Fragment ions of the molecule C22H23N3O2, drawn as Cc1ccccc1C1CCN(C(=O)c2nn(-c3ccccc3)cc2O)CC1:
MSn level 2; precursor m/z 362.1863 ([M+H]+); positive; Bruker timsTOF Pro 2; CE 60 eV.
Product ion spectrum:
strong at m/z 77.040 104.051 187.051.
medium at m/z 84.082 132.045 176.144.
weak at m/z 105.035.
CCS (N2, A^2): 195.7
